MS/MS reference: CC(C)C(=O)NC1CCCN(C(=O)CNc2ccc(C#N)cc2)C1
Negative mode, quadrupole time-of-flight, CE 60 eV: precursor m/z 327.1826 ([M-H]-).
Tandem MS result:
86.0612; 999 <C4H8NO-> / 102.0353; 868 <C7H4N-> / 167.1191; 233 <C9H15N2O-> / 112.0775; 135 <C6H10NO-> / 117.0456; 110 <C7H5N2-> / 156.0339; 44 <C9H4N2O-> / 169.1347; 40 <C9H17N2O-> / 100.0779; 30 <C5H10NO->
